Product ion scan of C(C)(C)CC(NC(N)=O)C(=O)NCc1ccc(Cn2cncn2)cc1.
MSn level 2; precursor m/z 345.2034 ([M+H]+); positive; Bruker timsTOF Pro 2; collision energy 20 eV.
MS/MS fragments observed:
HIGH [> 30 %]: 129.102 189.114 233.165 302.198
MID [5–30 %]: 120.081 157.098 216.139 259.144
Ion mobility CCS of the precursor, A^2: 179.8
